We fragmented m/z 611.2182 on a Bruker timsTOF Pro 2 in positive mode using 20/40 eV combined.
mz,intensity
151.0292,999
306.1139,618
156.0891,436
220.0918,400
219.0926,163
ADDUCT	[2M+H]+
NEUTRAL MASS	305.1043
FORMULA	C14H16ClN5O
FRAGMENTS	156.0891 C5H10N5O+
GROUPS	amide; primary amine; benzene ring; aryl chloride
SMILES	NCCn1cc(C(=O)NC2CCc3c(Cl)cccc32)nn1
